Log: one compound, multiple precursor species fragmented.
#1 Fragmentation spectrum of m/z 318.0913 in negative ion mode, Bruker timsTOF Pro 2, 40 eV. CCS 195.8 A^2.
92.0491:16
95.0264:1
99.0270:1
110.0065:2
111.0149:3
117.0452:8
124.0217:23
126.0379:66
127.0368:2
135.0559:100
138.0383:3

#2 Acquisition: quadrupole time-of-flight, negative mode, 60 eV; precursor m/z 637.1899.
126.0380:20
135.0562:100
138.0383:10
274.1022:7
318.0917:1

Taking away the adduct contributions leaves 319.0986 from 318.0913 as [M-H]-; 319.0986 from 637.1899 as [2M-H]-.
{"formula": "C15H17N3O3S", "fragments": "from the [2M-H]- precursor, 274.1022 C14H16N3OS-; 138.0383 C7H8NS-; 135.0562 C7H7N2O-; 126.0380 C6H8NS-", "smiles": "CCc1cnc(CCNC(=O)c2ccc(C(=O)O)c(C)n2)s1", "name": "6-{[2-(5-ethyl-1,3-thiazol-2-yl)ethyl]carbamoyl}-2-methylpyridine-3-carboxylic acid"}
